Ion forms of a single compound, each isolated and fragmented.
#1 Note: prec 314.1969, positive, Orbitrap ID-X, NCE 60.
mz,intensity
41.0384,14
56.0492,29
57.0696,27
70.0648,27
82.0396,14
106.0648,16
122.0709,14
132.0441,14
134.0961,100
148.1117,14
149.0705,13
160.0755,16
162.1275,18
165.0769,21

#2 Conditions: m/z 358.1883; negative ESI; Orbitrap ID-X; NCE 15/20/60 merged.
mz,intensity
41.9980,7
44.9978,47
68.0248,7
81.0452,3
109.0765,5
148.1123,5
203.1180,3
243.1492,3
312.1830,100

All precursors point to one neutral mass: 313.1896 from 314.1969 as [M+H]+, 313.1901 from 358.1883 as [M+HCOO]-.
Write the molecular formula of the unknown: C17H23N5O. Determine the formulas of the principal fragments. from the [M+HCOO]- precursor, 148.1123 C10H14N-; 109.0765 C6H9N2-; 81.0452 C4H5N2-; 68.0248 C2H2N3-; 41.9980 CNO-. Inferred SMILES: CC(C)(C)c1ccc(NC(=O)N2CC(Cn3ccnn3)C2)cc1.
